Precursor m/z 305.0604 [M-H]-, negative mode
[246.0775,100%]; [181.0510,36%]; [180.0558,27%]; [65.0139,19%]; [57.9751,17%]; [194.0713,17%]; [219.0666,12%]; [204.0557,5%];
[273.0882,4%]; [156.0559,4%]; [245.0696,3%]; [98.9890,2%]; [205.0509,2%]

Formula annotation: C15H10N6S. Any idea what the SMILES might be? Cc1cc(Sc2ncn[nH]2)n2c(nc3ccccc32)c1C#N. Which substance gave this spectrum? 3-methyl-1-(1H-1,2,4-triazol-5-ylsulfanyl)pyrido[1,2-a]benzimidazole-4-carbonitrile. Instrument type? Orbitrap ID-X. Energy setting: 60% (normalized).
